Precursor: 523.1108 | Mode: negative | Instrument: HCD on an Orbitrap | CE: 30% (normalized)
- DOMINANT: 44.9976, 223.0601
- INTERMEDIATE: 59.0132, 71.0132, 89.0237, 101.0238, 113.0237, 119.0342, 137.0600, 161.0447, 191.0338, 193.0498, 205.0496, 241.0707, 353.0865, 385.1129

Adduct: [M+HCOO]-
Formula: C19H26O12S
Fragments: 385.1129 C17H21O10-; 241.0707 C11H13O6-; 223.0601 C11H11O5-; 113.0237 C5H5O3-; 101.0238 C4H5O3-; 89.0237 C3H5O3-; 71.0132 C3H3O2-; 44.9976 CHO2-
Diagnostic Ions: 113.0237 = hexuronic-acid or hexose ring fragment; 59.0132 = acetate or sugar cross-ring ion
Class: Lipids and lipid-like molecules > Prenol lipids
Np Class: Terpenoids; Monoterpenoids
Smiles: COC(=O)C1=COC(OC2OC(CO)C(O)C(O)C2O)C2C(COC(=O)SC)=CC(O)C12
Name: Paederosidic acid methyl ester
Main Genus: Paederia
